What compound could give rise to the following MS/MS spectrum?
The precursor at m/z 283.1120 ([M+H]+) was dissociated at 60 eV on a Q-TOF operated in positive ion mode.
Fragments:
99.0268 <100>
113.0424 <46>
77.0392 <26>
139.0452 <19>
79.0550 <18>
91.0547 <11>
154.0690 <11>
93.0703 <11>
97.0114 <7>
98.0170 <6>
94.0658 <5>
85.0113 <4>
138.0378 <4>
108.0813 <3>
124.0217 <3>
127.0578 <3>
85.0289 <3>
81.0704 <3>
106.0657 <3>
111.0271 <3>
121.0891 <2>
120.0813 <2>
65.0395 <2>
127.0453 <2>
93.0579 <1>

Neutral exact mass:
282.1038
Single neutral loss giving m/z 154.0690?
C5H7NO3
So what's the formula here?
C13H18N2O3S
What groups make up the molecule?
carboxylic acid, amide, thiazole
Structure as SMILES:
CC(C)(C)c1csc(CNC(=O)C2CC2C(=O)O)n1
